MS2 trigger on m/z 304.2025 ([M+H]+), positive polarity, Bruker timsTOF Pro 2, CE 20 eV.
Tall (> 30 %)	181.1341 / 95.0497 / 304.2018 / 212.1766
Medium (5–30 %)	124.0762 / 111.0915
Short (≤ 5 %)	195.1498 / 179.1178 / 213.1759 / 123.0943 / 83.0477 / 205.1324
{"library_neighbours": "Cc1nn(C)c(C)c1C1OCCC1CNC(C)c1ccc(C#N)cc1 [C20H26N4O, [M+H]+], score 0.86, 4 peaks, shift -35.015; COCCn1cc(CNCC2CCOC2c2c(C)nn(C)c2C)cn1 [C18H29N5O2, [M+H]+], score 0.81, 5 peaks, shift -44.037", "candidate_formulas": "C17H25N3O2 (+1.8 ppm), C14H26FN3O3 (-2.0 ppm), C12H25F4N3O (+6.1 ppm), C10H22FN9O (+6.9 ppm), C14H29N3O2S (-9.3 ppm); 10 CHNOPSFCl formulas within 10 ppm", "formula": "C17H25N3O2", "precursor_ion": "C17H26N3O2+", "groups": "secondary amine, furan, pyrazole", "smiles": "Cc1nn(C)c(C)c1C1OCCC1CNCc1ccoc1C"}
